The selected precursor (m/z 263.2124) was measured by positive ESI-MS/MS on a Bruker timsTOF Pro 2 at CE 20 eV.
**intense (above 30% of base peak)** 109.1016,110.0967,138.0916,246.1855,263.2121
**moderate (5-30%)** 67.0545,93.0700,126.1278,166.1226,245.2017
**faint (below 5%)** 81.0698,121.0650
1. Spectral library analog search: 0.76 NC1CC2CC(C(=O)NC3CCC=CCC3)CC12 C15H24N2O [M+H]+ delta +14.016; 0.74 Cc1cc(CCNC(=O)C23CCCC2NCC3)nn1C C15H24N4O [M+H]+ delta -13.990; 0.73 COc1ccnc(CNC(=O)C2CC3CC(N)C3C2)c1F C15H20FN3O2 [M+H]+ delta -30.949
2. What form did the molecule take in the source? [M+H]+
3. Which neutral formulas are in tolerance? C13H27FN2O2 (-2.0 ppm), C16H26N2O (+2.3 ppm), C14H31O2P (-4.0 ppm), C15H31ClO (-4.7 ppm), C9H23FN8 (+8.2 ppm)
4. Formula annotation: C16H26N2O
5. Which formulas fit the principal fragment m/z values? 246.1855 C16H24NO+; 110.0967 C7H12N+; 109.1016 C8H13+
6. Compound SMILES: NC1(C(=O)NC2CC3CCCCC32)CC2(CCC2)C1
